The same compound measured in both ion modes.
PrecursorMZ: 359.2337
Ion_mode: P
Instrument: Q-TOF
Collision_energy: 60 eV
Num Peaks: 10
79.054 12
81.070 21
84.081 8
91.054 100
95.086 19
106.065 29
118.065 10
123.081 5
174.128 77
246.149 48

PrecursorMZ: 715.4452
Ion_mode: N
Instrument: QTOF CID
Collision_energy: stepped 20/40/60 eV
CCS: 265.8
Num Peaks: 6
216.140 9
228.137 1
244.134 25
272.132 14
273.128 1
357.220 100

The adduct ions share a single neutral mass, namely 358.2264 from 359.2337 as [M+H]+, 358.2262 from 715.4452 as [2M-H]-.
{"formula": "C21H30N2O3", "fragments": "from the [2M-H]- precursor, 357.220 C21H29N2O3-, 244.134 C15H18NO2-, 216.140 C14H18NO-", "smiles": "O=C(O)CCC1CCCN(C(C(=O)N2CCCCC2)c2ccccc2)C1"}
